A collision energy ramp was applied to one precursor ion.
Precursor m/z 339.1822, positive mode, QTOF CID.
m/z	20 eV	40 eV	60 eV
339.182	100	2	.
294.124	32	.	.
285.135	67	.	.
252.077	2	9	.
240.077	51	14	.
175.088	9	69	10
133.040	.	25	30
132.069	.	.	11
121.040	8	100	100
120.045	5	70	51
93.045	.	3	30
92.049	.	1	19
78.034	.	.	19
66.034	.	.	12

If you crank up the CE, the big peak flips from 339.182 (C19H23N4O2+) to 121.040 (C6H5N2O+).
Adduct	[M+H]+
Fragments	294.124 C17H16N3O2+; 285.135 C15H17N4O2+; 240.077 C13H10N3O2+; 175.088 C10H11N2O+; 133.040 C7H5N2O+; 132.069 C8H8N2+; 121.040 C6H5N2O+; 120.045 C7H6NO+
Formula	C19H22N4O2
Smiles	CCNC(=O)c1ccc(NC(=O)c2ccc(NCC3CC3)nc2)cc1
